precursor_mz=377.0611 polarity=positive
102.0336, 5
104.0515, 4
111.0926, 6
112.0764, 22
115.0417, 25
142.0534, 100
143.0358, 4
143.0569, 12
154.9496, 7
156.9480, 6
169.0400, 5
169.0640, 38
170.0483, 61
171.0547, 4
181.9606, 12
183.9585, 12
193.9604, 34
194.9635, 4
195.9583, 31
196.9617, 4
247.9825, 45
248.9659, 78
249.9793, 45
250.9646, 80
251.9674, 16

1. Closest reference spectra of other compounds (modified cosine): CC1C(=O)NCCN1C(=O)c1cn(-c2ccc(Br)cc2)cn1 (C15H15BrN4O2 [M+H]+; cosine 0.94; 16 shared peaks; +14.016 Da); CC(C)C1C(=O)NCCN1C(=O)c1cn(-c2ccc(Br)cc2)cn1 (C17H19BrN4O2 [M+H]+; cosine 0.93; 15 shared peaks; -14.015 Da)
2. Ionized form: [M+H]+
3. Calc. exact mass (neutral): 376.0535
4. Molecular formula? C16H17BrN4O2
5. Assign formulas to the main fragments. 248.9659 C10H6BrN2O+; 170.0483 C10H6N2O+; 142.0534 C9H6N2+
6. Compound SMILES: CC1(C)C(=O)NCCN1C(=O)c1cn(-c2ccc(Br)cc2)cn1
7. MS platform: Bruker timsTOF Pro 2
8. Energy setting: 60 eV
9. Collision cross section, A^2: 187.1
